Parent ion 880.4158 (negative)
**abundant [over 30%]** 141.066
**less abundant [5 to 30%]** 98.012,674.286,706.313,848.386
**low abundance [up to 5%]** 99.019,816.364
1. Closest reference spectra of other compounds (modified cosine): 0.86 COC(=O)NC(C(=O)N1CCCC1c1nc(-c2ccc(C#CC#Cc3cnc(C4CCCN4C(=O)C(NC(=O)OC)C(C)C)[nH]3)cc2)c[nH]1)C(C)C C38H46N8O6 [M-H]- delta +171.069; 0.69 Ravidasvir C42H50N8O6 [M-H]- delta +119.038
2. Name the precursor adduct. [M-H]-
3. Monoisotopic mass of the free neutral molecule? 881.4224
4. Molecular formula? C49H55N9O7
5. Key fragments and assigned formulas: 848.386 C48H50N9O6-, 706.313 C42H40N7O4-
6. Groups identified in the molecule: amide; methoxy; carbamate; benzene ring; indole; pyrrolidine; imidazole
7. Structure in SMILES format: COC(=O)NC(C(=O)N1CCCC1c1ncc(-c2ccc3c(c2)OC(c2ccccc2)n2c-3cc3cc(-c4cnc(C5CCCN5C(=O)C(NC(=O)OC)C(C)C)[nH]4)ccc32)[nH]1)C(C)C
8. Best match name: Elbasvir
9. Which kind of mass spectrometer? Orbitrap ID-X
10. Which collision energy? stepped or merged NCE 20/30/60
